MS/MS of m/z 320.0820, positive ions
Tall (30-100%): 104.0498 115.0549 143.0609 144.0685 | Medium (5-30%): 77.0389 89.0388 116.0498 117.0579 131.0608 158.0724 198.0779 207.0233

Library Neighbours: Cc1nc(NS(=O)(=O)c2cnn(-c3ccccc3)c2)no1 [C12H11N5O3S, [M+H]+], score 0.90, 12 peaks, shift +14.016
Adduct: [M+H]+
Formula: C13H13N5O3S
Precursor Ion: C13H14N5O3S+
Diagnostic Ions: 77.0389 = phenyl
Smiles: CCc1nc(NS(=O)(=O)c2cnn(-c3ccccc3)c2)no1
Instrument: Bruker timsTOF Pro 2
Collision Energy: 40 eV
